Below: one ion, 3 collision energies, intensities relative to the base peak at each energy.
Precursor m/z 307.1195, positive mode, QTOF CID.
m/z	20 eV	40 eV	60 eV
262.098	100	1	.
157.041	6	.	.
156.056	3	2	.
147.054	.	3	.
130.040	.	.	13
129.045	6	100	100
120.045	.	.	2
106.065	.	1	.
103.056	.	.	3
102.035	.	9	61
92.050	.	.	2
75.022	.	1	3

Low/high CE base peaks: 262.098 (C16H12N3O+) / 129.045 (C8H5N2+).
adduct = [M+H]+
fragments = 262.098 C16H12N3O+, 129.045 C8H5N2+, 102.035 C7H4N+
formula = C17H14N4O2
smiles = C(NC(=O)c1cnc2ccccc2n1)(C(N)=O)c1ccccc1
name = 2-phenyl-2-[(quinoxalin-2-yl)formamido]acetamide
